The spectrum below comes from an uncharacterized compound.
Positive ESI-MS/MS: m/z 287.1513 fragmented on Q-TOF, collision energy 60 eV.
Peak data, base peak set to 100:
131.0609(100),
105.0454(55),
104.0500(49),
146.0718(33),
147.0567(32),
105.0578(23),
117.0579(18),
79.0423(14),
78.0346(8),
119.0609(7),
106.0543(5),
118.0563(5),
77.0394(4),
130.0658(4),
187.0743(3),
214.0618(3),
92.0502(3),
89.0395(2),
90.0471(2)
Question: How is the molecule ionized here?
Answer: [M+H]+
Question: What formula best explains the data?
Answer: C15H18N4O2
Question: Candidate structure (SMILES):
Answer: CCNC(=O)Cc1nc(C2(c3ccncc3)CCC2)no1
